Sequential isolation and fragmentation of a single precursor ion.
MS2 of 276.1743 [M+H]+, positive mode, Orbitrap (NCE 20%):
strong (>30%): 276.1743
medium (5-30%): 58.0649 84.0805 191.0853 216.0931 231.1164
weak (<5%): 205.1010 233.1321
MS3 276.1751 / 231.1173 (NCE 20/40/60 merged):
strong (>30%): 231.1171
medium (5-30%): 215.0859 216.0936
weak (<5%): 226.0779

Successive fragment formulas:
C20H22N+, minus C2H7N gives C18H15+
Formula: C20H21N
Class: Dibenzocycloheptenes
Smiles: CN(C)CCC=C1c2ccccc2C=Cc2ccccc21
Name: cyclobenzaprine
